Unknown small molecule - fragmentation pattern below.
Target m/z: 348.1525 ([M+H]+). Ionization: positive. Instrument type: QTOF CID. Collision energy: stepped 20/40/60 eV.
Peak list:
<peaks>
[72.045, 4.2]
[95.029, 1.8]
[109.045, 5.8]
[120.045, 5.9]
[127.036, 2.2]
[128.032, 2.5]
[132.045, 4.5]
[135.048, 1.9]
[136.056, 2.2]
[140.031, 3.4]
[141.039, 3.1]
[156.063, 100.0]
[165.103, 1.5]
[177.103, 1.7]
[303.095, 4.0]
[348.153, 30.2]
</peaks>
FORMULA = C18H19F2N3O2
SMILES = c1cc(C(=O)N(C)C)ccc1NC(=O)CN(C)c1c(F)cccc1F
